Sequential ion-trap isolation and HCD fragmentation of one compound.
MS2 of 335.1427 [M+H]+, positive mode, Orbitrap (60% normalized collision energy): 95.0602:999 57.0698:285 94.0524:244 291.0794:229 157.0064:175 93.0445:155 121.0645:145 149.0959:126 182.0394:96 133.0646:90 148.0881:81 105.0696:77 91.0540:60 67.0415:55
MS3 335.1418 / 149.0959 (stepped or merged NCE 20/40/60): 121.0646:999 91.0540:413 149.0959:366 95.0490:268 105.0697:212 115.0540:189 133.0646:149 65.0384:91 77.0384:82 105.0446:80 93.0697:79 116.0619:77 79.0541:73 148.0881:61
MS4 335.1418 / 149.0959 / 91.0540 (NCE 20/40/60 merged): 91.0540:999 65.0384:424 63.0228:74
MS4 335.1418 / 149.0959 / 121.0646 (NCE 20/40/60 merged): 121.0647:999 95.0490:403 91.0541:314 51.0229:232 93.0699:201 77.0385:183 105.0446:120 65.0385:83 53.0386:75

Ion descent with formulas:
C17H23N2O3S+, minus C7H10N2O2S gives C10H13O+, minus C3H6O gives C7H7+
C17H23N2O3S+, minus C7H10N2O2S gives C10H13O+, minus C2H4 gives C8H9O+
formula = C17H22N2O3S
smiles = CCOc1ccc(C(C)(C)C)cc1S(=O)(=O)Nc1ccncc1
